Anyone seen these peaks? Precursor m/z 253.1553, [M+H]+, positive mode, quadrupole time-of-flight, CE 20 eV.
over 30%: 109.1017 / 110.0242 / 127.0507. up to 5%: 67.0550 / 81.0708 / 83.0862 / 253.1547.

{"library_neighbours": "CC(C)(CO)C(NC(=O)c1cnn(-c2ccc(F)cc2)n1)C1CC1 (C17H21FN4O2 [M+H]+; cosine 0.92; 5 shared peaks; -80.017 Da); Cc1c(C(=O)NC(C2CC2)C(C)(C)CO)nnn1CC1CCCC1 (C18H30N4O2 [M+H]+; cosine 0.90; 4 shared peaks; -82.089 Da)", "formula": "C13H20N2O3", "fragments": "127.0507 C5H7N2O2+; 110.0242 C5H4NO2+; 109.1017 C8H13+", "groups": "amide; alcohol", "smiles": "Cc1conc1C(=O)NC1(CO)CCCC1(C)C"}
